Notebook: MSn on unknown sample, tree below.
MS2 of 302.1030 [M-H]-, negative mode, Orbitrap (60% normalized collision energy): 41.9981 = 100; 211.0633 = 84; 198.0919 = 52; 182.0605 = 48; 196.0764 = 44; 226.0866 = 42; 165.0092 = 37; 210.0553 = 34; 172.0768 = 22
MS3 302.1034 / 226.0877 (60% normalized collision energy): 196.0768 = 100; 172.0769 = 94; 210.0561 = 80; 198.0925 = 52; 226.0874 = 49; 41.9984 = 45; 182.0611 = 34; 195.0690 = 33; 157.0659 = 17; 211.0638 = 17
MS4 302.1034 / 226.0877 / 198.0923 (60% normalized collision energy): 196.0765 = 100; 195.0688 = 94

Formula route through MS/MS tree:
C16H16NO5-, minus C2H4O3 gives C14H12NO2-, minus CO gives C13H12NO-
Formula	C16H17NO5
Smiles	c1(C)oc(CNC(=O)c2cc(C)ccc2OC)cc1C(=O)O
